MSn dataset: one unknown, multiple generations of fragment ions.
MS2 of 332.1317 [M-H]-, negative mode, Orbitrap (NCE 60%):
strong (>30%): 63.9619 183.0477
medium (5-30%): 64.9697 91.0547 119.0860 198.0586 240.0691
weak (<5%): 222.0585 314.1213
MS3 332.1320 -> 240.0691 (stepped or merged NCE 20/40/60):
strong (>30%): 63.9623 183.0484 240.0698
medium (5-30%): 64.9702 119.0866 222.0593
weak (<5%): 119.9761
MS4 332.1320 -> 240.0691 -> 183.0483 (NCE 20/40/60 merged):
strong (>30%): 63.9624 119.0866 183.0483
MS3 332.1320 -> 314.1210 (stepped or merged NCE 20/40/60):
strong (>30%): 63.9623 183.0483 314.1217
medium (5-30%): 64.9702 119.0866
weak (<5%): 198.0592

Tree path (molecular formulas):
C18H22NO3S- -(C7H8)-> C11H14NO3S- -(C2H3NO)-> C9H11O2S-
C18H22NO3S- -(H2O)-> C18H20NO2S-
1. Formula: C18H23NO3S
2. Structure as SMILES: Cc1cc(C)c(S(=O)(=O)NCC(O)Cc2ccccc2)cc1C
